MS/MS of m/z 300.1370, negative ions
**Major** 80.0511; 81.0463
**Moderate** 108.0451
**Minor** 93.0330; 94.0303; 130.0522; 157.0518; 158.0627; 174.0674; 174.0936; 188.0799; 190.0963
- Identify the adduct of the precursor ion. [M-H]-
- State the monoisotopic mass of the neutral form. 301.1426
- What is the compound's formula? C16H19N3O3
- Determine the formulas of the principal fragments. 174.0936 C11H12NO-, 108.0451 C6H6NO-, 81.0463 C4H5N2-, 80.0511 C5H6N-
- Functional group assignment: carboxylic acid; amide; pyrrolidine; pyrazole
- Canonical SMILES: Cn1ncc(C(=O)O)c1C(=O)N1CC2C3C=CC(C3)C2(C)C1
- Instrument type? Bruker timsTOF Pro 2
- CE: 60 eV
- CCS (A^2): 173.4
